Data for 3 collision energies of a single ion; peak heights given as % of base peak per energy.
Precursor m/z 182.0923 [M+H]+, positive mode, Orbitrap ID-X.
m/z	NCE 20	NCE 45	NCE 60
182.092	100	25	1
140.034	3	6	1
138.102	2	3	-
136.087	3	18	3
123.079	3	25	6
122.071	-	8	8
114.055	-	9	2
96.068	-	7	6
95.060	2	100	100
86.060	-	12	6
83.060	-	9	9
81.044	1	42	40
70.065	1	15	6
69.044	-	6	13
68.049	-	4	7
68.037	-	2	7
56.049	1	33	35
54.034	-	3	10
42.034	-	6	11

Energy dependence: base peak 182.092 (C8H12N3O2+) at low CE -> 95.060 (C5H7N2+) at high CE.
1. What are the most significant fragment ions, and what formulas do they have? 136.087 C7H10N3+, 123.079 C6H9N3+, 95.060 C5H7N2+, 86.060 C4H8NO+, 81.044 C4H5N2+, 70.065 C4H8N+, 69.044 C3H5N2+, 56.049 C3H6N+
2. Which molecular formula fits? C8H11N3O2
3. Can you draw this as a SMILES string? O=C(O)CN1CCn2ccnc2C1
